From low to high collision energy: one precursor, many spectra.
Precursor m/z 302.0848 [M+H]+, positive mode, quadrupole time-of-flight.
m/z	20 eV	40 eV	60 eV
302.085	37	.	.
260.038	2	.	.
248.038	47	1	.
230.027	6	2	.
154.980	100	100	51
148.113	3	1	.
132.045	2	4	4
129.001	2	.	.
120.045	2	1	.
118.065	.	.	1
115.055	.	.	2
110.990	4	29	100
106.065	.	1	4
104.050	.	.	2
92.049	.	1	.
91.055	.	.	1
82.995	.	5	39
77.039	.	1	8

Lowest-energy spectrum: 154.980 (C6H3O3S+) on top. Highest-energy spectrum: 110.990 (C5H3OS+) on top.
Q: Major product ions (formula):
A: 248.038 C12H10NO3S+, 154.980 C6H3O3S+, 110.990 C5H3OS+, 82.995 C4H3S+
Q: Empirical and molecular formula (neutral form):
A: C16H15NO3S
Q: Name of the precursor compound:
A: 5-[(cyclopropylmethyl)(phenyl)carbamoyl]thiophene-2-carboxylic acid
Q: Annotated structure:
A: O=C(O)c1ccc(C(=O)N(CC2CC2)c2ccccc2)s1
